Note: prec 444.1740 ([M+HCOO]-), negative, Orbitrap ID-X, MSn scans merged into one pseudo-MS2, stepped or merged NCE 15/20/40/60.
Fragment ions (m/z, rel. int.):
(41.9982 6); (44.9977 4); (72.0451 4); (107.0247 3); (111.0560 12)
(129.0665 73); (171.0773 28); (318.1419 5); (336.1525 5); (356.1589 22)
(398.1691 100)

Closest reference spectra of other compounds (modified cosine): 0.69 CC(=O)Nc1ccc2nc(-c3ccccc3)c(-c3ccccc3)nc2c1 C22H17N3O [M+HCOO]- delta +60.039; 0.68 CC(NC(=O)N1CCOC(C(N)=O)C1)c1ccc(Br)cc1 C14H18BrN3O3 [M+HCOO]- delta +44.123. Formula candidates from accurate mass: C12H30ClN9S2 (+1.0 ppm), C17H26F5N3S (-2.4 ppm), C25H25N3S (-2.8 ppm), C19H24F3N3O3 (-3.0 ppm), C11H26ClN9O5 (+3.1 ppm); 49 CHNOPSFCl formulas within 5 ppm. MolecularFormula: C19H24F3N3O3. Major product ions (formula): 398.1691 C19H23F3N3O3-, 356.1589 C17H21F3N3O2-, 336.1525 C17H20F2N3O2-, 318.1419 C17H18F2N3O-, 171.0773 C7H11N2O3-, 129.0665 C5H9N2O2-, 111.0560 C5H7N2O-, 41.9982 CNO-. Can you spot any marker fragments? 41.9982 = cyanate. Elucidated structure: CC(=O)N1CC(O)CC1C(=O)NC1CN(CC(F)(F)F)CC1c1ccccc1.
